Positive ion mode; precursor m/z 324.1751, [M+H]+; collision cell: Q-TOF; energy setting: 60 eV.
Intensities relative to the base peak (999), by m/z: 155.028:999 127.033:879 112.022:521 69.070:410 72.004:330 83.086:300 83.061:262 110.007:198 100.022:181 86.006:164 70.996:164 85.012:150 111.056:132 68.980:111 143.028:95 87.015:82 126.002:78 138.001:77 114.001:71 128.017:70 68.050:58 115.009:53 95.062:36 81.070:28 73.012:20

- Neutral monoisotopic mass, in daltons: 323.1667
- Which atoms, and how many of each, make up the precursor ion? C16H26N3O2S+
- Annotate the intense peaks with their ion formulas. 155.028 C6H7N2OS+, 143.028 C5H7N2OS+, 127.033 C5H7N2S+, 112.022 C5H6NS+, 110.007 C5H4NS+, 100.022 C4H6NS+, 83.086 C6H11+, 69.070 C5H9+
- Deduce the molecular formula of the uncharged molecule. C16H25N3O2S
- Which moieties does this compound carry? amide, thiazole
- Structure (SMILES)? Cc1nc(CNC(=O)CC2CCCC(C)(C)C2)sc1C(N)=O
